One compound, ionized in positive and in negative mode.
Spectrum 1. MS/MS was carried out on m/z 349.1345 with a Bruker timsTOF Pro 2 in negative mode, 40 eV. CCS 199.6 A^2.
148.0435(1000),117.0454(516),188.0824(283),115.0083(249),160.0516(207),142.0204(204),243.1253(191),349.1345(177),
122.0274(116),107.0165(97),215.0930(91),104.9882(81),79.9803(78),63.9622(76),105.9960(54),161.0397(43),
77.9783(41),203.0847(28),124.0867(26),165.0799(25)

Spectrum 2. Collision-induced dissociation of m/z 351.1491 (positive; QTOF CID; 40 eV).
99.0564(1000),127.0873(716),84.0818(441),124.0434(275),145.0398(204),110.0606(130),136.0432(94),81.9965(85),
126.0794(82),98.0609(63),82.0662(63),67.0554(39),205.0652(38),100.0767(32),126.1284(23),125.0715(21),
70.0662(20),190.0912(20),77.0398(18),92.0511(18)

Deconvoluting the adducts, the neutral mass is 350.1418 from 349.1345 as [M-H]-, 350.1418 from 351.1491 as [M+H]+.
Q: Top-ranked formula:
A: C16H22N4O3S
Q: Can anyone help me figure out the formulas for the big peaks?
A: from the [M+H]+ precursor, 145.0398 C8H5N2O+, 136.0432 C4H10NO2S+, 124.0434 C3H10NO2S+, 84.0818 C5H10N+, 81.9965 H4NO2S+
Q: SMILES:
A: c1(-c2noc(N3CCC(NS(=O)(=O)CCC)CC3)n2)ccccc1
Q: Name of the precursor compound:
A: N-[1-(3-phenyl-1,2,4-oxadiazol-5-yl)piperidin-4-yl]propane-1-sulfonamide
